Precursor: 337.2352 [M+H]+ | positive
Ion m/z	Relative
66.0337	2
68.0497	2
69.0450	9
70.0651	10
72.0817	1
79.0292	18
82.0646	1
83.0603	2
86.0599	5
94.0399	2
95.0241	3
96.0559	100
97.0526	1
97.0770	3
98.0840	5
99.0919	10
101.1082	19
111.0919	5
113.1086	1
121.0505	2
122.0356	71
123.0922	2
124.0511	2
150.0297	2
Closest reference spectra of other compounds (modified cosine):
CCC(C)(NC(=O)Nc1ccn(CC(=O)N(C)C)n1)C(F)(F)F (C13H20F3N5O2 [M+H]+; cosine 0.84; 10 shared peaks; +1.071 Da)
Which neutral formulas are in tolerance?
C16H28N6O2 (+1.6 ppm), C21H30F2O (+4.3 ppm), C15H32N2O6 (+5.6 ppm), C18H37ClOS (+7.6 ppm), C16H33FN2O2S (+9.7 ppm); 20 CHNOPSFCl formulas within 10 ppm
Give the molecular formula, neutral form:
C16H28N6O2
What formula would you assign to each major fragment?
122.0356 C5H4N3O+; 101.1082 C5H13N2+; 99.0919 C5H11N2+; 96.0559 C4H6N3+; 79.0292 C4H3N2+
Molecular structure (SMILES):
CCC(CC)NC(=O)Nc1ccn(CC(=O)N2CCN(C)CC2)n1
Which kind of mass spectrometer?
Bruker timsTOF Pro 2
Energy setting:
60 eV
CCS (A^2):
181.3
